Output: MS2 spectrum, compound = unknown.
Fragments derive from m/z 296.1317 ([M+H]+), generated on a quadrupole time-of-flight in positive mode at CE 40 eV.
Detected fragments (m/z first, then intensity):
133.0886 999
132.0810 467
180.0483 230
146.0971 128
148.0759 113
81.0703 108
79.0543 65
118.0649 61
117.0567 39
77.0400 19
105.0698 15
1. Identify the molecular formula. C15H21NO3S
2. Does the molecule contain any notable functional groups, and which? aniline nitrogen; sulfonamide; benzene ring
3. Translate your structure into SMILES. C(CS(=O)(=O)N1CCc2cccc(C)c21)C1CCCO1
